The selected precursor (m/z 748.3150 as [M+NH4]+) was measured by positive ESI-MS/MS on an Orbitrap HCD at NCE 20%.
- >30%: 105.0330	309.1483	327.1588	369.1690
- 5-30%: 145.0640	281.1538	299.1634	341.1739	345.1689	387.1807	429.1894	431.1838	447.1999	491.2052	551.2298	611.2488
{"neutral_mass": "730.2837", "precursor_ion": "C37H50NO15+", "fragments": "611.2488 C33H39O11+, 105.0330 C7H5O+", "diagnostic_ions": "105.0330 = benzoyl", "formula": "C37H46O15", "rdbe": "15", "class": "Organic acids and derivatives > Carboxylic acids and derivatives", "np_class": "Terpenoids > Diterpenoids", "groups": "ester, ketone, alcohol, benzene ring", "smiles": "C=C1C(OC(C)=O)C(OC(=O)c2ccccc2)C(OC(C)=O)C(C)(C)C2OC(O)(C(C)C2=O)C2(OC(C)=O)CC(C)C(OC(C)=O)C2C1OC(C)=O", "name": "Kansuinin A"}
